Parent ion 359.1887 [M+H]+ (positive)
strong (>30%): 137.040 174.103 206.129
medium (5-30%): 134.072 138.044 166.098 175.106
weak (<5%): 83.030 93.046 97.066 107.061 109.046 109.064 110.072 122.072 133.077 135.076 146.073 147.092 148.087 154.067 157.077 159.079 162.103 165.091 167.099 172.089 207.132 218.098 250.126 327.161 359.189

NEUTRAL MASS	358.1805
CANDIDATE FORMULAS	C20H27N2O2P (+1.1 ppm), C19H23FN4O2 (+2.6 ppm), C13H25F3N4O4 (-3.8 ppm), C14H21F3N8 (-7.5 ppm), C17H31N2O2PS (-8.3 ppm); 59 CHNOPSFCl formulas within 10 ppm
FORMULA	C19H23FN4O2
PRECURSOR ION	C19H24FN4O2+
SMILES	COC1CC(CNC(=O)c2cccc(C)c2F)N(c2cc(C)ncn2)C1
NAME	2-fluoro-N-{[(2S,4S)-4-methoxy-1-(6-methylpyrimidin-4-yl)pyrrolidin-2-yl]methyl}-3-methylbenzamide
INSTRUMENT	Bruker timsTOF Pro 2
COLLISION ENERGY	40 eV
CCS	186.0
